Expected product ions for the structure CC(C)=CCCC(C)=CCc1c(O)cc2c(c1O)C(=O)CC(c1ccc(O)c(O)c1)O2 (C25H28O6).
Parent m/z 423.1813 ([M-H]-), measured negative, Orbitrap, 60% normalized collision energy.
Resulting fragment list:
strong (>30%): 135.0449 [C8H7O2-]
medium (5-30%): 65.0029 201.1280 [C14H17O-]
weak (<5%): 109.0292 [C6H5O2-] 109.0656 [C7H9O-] 124.0164 [C6H4O3-] 134.0371 [C8H6O2-] 149.9956 [C7H2O4-] 163.0035 [C8H3O4-] 176.0112 [C9H4O4-] 177.1281 219.1383 [C14H19O2-]
